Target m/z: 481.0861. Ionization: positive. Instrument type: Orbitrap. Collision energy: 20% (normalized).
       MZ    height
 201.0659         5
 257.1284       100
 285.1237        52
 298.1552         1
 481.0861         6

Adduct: [M+H]+
Formula: C23H21BrN4O3
Groups: benzene ring; aryl bromide
Smiles: n1c(-c2ccc(OCCCC)cc2)ccc(=O)n1Cc1nc(-c2ccccc2Br)no1
Name: 2-{[3-(2-BROMOPHENYL)-1,2,4-OXADIAZOL-5-YL]METHYL}-6-(4-BUTOXYPHENYL)-2,3-DIHYDROPYRIDAZIN-3-ONE
